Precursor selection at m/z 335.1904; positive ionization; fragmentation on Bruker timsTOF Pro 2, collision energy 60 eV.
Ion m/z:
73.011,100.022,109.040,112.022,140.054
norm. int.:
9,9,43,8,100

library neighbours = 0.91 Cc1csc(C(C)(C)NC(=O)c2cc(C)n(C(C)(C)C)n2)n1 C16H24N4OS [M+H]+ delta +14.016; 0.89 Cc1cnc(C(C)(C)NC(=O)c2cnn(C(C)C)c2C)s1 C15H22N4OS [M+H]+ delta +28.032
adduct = [M+H]+
candidate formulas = C18H32Cl2O (+0.3 ppm), C11H25F3N4O4 (+1.0 ppm), C17H26N4OS (+1.2 ppm), C16H28ClFN2O2 (+2.4 ppm), C13H26N4O6 (-6.3 ppm); 29 CHNOPSFCl formulas within 10 ppm
formula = C17H26N4OS
rdbe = 7
smiles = Cc1cc(C(=O)NC(C)(C)c2nc(C)cs2)nn1C(CC)CC
